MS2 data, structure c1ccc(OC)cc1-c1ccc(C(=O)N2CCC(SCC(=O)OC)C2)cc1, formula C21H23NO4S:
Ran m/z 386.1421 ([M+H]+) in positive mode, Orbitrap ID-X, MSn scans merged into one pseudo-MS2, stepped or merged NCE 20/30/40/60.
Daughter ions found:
ProductMz: 139.054 140.062 152.062 153.070 168.057 183.080 211.075 386.142
I(rel): 28 46 27 26 40 15 100 11
